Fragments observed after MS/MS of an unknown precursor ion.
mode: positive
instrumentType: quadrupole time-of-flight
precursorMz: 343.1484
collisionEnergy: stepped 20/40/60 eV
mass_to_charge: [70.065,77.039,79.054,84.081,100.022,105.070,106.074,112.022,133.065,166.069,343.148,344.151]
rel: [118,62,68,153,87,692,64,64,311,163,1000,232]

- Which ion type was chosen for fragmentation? [M+H]+
- Write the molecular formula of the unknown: C19H22N2O2S
- Which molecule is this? 2-(4-methyl-1,3-thiazol-2-yl)-1-(3-methyl-2,3-dihydro-1-benzofuran-2-carbonyl)piperidine
- Canonical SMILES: Cc1csc(C2CCCCN2C(=O)C2Oc3ccccc3C2C)n1
